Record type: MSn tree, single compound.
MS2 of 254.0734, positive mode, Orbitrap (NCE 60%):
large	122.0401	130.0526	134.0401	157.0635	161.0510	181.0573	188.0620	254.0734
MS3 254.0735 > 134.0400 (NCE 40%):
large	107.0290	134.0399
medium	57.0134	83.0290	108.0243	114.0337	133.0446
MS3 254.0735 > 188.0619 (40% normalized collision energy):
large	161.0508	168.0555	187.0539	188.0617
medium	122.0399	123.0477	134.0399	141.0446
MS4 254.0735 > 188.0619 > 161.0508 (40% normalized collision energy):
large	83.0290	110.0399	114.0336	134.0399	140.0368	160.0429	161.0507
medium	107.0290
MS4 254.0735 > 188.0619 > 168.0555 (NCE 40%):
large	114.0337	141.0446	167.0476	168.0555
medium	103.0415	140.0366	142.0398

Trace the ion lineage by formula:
C11H10F2N3O2+ -(CH3FO2)-> C10H7FN3+ -(CHN)-> C9H6FN2+
C11H10F2N3O2+ -(CH3FO2)-> C10H7FN3+ -(FH)-> C10H6N3+
Question: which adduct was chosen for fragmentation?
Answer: [M+H]+
Question: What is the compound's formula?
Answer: C11H9F2N3O2
Question: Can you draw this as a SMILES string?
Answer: O=C(O)c1cnn2c(C(F)F)cc(C3CC3)nc12
Question: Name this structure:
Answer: 5-cyclopropyl-7-(difluoromethyl)pyrazolo[1,5-a]pyrimidine-3-carboxylic acid
